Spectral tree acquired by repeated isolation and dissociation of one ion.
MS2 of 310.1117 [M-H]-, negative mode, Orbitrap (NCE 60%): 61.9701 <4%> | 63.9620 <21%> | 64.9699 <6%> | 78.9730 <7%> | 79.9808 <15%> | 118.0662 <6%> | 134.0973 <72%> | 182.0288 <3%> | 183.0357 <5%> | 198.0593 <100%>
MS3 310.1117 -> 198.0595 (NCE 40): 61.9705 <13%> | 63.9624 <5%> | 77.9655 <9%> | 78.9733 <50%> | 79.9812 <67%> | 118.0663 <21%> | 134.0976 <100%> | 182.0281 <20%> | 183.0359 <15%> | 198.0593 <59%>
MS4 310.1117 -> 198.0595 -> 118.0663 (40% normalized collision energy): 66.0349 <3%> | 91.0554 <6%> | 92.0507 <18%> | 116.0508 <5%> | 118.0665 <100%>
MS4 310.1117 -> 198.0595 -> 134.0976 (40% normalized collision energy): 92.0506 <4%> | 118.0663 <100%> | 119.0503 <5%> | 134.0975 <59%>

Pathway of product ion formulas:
C15H20NO4S- -(C6H8O2)-> C9H12NO2S-
Formula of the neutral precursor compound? C15H21NO4S
Which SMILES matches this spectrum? CC(C)c1ccc(S(=O)(=O)NC2CCC(C(=O)O)C2)cc1
Name: rac-(1R,3S)-3-[4-(propan-2-yl)benzenesulfonamido]cyclopentane-1-carboxylic acid
